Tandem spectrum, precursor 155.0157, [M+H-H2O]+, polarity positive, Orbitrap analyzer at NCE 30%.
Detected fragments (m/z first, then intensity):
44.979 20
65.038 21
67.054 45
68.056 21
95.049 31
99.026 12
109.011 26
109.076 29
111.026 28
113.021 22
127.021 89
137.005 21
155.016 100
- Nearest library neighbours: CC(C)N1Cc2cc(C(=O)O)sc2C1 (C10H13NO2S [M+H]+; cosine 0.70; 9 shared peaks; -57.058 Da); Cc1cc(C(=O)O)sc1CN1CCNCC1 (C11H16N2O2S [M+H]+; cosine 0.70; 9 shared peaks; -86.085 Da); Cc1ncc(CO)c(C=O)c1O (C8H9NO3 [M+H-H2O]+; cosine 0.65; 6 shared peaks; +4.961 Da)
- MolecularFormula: C7H8O3S
- Precursor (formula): C7H7O2S+
